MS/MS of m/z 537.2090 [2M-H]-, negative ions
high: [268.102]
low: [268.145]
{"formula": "C13H19NO3S", "fragments": "268.102 C13H18NO3S-", "instrument": "Bruker timsTOF Pro 2", "collision_energy": "40 eV", "ccs": "227.0"}
